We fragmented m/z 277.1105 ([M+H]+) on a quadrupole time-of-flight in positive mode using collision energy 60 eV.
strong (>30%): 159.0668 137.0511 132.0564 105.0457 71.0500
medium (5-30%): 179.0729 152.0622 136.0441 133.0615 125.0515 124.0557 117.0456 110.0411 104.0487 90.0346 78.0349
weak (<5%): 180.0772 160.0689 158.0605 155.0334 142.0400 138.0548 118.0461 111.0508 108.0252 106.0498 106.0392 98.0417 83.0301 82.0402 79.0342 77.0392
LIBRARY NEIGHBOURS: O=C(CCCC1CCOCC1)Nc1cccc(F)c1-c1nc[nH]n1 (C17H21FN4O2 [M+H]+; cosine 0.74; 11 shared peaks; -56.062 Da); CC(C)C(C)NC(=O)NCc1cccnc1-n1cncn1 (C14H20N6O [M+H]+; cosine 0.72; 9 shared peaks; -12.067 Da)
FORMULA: C13H13FN4O2
PRECURSOR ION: C13H14FN4O2+
FRAGMENTS: 179.0729 C8H8FN4+, 159.0668 C8H7N4+, 71.0500 C4H7O+
SMILES: O=C(Nc1cccc(F)c1-c1nc[nH]n1)C1CCCO1
